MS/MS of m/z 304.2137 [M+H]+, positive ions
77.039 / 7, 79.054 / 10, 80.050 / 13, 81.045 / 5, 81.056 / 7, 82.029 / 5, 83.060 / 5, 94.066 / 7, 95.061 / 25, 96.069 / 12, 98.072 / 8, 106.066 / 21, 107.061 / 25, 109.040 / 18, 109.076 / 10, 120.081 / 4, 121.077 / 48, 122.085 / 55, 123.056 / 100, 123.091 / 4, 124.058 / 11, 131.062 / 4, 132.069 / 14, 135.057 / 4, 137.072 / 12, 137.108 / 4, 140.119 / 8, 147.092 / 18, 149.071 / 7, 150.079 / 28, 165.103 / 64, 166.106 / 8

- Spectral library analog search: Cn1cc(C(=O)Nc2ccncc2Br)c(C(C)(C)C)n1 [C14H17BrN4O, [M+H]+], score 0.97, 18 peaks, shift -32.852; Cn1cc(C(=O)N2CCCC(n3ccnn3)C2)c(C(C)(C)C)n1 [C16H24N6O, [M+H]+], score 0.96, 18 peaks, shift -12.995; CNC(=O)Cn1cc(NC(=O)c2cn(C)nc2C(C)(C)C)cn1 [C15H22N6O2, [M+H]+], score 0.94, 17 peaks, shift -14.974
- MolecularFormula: C16H25N5O
- Fragmentation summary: 165.103 C9H13N2O+; 123.056 C6H7N2O+; 122.085 C7H10N2+; 121.077 C7H9N2+; 107.061 C6H7N2+
- Unsaturation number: 7
- What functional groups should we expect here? amide, pyrazole
- Suggested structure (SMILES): Cn1cc(C(=O)Nc2cc(CCC)nn2C)c(C(C)(C)C)n1
- Which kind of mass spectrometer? Bruker timsTOF Pro 2
- Which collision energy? 60 eV
- CCS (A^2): 184.4
